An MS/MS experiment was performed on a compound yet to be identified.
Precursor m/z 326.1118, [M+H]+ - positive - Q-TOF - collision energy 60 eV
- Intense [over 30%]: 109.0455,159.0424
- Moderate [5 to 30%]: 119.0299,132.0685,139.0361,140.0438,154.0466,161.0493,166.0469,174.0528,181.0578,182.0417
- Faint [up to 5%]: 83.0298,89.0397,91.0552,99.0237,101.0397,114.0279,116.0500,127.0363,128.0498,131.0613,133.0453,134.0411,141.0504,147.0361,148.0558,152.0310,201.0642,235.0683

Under [M+H]+, neutral M equals 326.1118 - 1.0073 = 325.1045 Da.
59 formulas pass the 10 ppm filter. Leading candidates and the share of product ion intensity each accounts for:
C8H14F3N9S +0.1 ppm, 97%
C10H12FN9O3 -0.6 ppm, 100%
C15H14F3N3O2 +2.2 ppm, 100%
C15H17F2N3OS -4.7 ppm, 100%
C8H11F4N9O +6.9 ppm, 100%
C15H14F3N3O2 and C10H12FN9O3 tie on the fragments. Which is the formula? C15H14F3N3O2 (+2.2 ppm, RDBE 9).
Observed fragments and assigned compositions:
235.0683 C12H9F2N2O+, loss of C3H6FNO
201.0642 C9H8F3N2+, loss of C6H7NO2
159.0424 C8H6F3+, loss of C7H9N3O2
141.0504 C8H7F2+, loss of C7H8FN3O2
132.0685 C8H8N2+, loss of C7H7F3NO2
Rough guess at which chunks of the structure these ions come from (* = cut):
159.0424 *Cc1cccc(C(F)(F)F)c1
Pretty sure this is 1-[3-(3-{[3-(trifluoromethyl)phenyl]methyl}-1,2,4-oxadiazol-5-yl)azetidin-1-yl]ethan-1-one, C15H14F3N3O2, SMILES CC(=O)N1CC(c2nc(Cc3cccc(C(F)(F)F)c3)no2)C1.
